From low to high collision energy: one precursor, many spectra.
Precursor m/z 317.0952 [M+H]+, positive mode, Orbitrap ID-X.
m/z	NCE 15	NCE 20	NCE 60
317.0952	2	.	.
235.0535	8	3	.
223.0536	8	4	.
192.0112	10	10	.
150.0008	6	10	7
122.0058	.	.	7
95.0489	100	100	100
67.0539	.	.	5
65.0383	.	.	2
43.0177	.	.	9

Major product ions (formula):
95.0489 C6H7O+
Formula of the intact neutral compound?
C16H16N2O3S
Deduced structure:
Cc1ccc(CN(C)C(=O)c2c(-c3cccs3)noc2C)o1
